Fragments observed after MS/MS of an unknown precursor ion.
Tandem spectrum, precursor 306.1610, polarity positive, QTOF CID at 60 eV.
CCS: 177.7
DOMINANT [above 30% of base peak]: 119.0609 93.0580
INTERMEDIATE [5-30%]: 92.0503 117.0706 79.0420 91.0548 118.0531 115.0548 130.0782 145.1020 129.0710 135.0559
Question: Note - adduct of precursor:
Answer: [M+H]+
Question: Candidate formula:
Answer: C19H19N3O
Question: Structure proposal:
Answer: n1cccc(Cc2noc(C3(C)CCCc4ccccc43)n2)c1
